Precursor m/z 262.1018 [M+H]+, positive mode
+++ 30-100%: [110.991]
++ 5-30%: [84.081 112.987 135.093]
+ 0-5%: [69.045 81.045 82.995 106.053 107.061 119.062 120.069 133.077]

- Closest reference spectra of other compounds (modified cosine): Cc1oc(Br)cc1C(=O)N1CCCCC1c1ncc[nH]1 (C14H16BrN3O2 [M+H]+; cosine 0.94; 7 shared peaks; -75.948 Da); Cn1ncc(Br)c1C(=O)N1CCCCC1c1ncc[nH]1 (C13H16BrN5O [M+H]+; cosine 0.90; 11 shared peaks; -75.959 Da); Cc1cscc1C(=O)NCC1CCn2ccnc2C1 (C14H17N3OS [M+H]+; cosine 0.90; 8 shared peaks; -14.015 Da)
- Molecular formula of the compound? C13H15N3OS
- What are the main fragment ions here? 135.093 C8H11N2+; 110.991 C5H3OS+; 107.061 C6H7N2+; 84.081 C5H10N+
- Top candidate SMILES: s1cccc1C(=O)N1CCCCC1c1ncc[nH]1
- Instrument: Bruker timsTOF Pro 2
- CE: 40 eV
- CCS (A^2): 156.9
